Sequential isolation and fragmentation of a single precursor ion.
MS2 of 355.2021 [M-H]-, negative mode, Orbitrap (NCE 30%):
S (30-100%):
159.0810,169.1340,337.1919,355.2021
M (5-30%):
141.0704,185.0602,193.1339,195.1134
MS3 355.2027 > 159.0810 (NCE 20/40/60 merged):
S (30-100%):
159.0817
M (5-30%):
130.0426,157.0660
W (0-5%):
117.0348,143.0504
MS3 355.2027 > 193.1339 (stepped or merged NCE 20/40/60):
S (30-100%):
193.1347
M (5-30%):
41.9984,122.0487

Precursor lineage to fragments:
C21H27N2O3- -(C10H16N2O2)-> C11H11O-
C21H27N2O3- -(C10H10O2)-> C11H17N2O-
FORMULA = C21H28N2O3
SMILES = CC1(C)CCC(NC(=O)C2CC23CCOc2ccccc23)(C(N)=O)CC1
